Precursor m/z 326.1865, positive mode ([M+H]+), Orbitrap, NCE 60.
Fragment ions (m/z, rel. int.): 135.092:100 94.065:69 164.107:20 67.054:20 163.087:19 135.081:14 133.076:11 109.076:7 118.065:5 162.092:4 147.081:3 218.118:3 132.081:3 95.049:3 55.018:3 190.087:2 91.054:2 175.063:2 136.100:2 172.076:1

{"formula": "C19H23N3O2", "smiles": "COc1ccc2c(c1)CCN(C(=O)C1CCc3nc(C)[nH]c3C1)C2", "name": "(6-methoxy-3,4-dihydroisoquinolin-2(1H)-yl)(2-methyl-4,5,6,7-tetrahydro-1H-benzo[d]imidazol-5-yl)methanone"}
